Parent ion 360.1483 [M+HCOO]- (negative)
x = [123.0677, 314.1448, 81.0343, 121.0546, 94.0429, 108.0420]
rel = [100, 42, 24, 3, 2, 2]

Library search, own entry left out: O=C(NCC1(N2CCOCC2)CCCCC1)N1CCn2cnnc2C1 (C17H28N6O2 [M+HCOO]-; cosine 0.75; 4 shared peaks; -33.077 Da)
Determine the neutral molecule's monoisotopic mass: 315.1495
Formulas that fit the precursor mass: C13H27F2NOS2 (-0.4 ppm), C8H20ClF2N9 (+0.9 ppm), C16H18FN5O (+1.8 ppm), C14H23FN3O2P (-3.5 ppm); 34 CHNOPSFCl formulas within 10 ppm
From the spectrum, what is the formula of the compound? C16H18FN5O
Assign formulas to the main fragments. 314.1448 C16H17FN5O-; 123.0677 C5H7N4-; 81.0343 C5H5O-
Losses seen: CH2O2 (formic acid from the adduct) to 314.1448
What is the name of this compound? N-[(1r,3r)-3-(4-fluorophenyl)cyclobutyl]-5H,6H,7H,8H-[1,2,4]triazolo[1,5-a]pyrazine-7-carboxamide
Top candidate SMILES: O=C(NC1CC(c2ccc(F)cc2)C1)N1CCn2ncnc2C1
Instrument: Bruker timsTOF Pro 2
Collision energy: stepped 20/40/60 eV
CCS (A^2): 187.5
